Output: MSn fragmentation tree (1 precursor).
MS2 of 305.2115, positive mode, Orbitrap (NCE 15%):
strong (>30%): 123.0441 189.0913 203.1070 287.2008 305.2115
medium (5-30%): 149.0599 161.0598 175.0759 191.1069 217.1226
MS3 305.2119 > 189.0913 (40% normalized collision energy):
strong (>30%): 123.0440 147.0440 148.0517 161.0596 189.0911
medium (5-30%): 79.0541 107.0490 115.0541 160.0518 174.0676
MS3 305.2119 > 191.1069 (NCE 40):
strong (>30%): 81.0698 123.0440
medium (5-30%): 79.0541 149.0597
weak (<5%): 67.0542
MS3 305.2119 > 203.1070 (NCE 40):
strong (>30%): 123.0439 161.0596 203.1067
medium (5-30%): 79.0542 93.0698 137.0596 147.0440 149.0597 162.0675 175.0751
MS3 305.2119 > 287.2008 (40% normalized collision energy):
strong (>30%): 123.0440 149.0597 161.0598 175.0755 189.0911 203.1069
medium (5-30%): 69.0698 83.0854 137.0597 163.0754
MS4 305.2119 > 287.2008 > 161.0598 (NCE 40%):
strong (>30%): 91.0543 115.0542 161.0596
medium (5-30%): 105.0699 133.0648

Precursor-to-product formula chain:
C19H29O3+ -(C7H16O)-> C12H13O2+
C19H29O3+ -(C7H14O)-> C12H15O2+
C19H29O3+ -(C6H14O)-> C13H15O2+
C19H29O3+ -(H2O)-> C19H27O2+ -(C9H18)-> C10H9O2+
State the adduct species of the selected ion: [M+H-H2O]+
Write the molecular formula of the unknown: C19H30O4
Top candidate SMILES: CC(O)CCCCCCCCCC(=O)Cc1cc(O)cc(O)c1
